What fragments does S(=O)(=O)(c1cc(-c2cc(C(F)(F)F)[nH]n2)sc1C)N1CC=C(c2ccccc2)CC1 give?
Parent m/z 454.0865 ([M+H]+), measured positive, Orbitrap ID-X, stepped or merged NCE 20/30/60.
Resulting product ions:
<peak mz="324.0083" i="37"/> <peak mz="294.9819" i="100"/> <peak mz="247.0148" i="35"/> <peak mz="231.0199" i="48"/>
<peak mz="211.0136" i="20"/> <peak mz="187.0475" i="27"/> <peak mz="162.0244" i="11"/> <peak mz="131.0853" i="15"/>
